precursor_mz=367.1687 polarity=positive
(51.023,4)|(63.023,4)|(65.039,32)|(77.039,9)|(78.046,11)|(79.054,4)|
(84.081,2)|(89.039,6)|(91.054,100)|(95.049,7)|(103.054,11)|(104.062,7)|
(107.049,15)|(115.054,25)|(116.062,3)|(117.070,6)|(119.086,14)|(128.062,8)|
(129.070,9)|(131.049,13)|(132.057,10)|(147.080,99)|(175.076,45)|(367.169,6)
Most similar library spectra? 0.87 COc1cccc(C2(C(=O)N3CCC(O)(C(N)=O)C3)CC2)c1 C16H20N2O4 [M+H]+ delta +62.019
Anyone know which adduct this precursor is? [M+H]+
Neutral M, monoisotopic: 366.1613
Formulas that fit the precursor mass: C18H26N2O4S (+0.3 ppm), C17H24FN4O2P (-1.8 ppm), C10H26Cl2F2N8 (-3.1 ppm), C13H21F3N6O3 (-3.5 ppm), C20H28Cl2N2 (-4.2 ppm); 39 CHNOPSFCl formulas within 5 ppm
Formula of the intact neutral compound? C18H26N2O4S
Major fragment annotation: 175.076 C11H11O2+; 147.080 C10H11O+; 91.054 C7H7+
Which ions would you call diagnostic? 77.039 = phenyl
Compound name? N-[1-(ethanesulfonyl)piperidin-4-yl]-1-(2-methoxyphenyl)cyclopropane-1-carboxamide
Inferred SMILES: O=S(=O)(CC)N1CCC(NC(=O)C2(c3ccccc3OC)CC2)CC1
MS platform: Orbitrap ID-X, MSn scans merged into one pseudo-MS2
Energy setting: NCE 20/30/40/60 merged
